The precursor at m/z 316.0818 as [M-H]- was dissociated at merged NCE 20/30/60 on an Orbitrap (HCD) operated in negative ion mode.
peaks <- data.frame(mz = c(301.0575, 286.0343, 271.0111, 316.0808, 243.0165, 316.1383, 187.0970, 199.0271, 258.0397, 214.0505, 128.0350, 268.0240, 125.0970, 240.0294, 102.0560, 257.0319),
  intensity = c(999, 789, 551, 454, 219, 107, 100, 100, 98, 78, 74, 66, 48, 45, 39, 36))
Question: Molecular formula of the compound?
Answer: C16H15NO6
Question: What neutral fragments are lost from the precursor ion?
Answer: CH3 (a methyl radical) to 301.0575
Question: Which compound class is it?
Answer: Benzoquinolines
Question: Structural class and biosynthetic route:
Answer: Alkaloids / Anthranilic acid alkaloids / Acridone alkaloids
Question: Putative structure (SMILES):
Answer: COc1c(O)ccc2c(=O)c3c(O)cc(O)c(OC)c3n(C)c12
Question: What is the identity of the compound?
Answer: buxifoliadine-H
Question: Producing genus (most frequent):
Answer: Atalantia
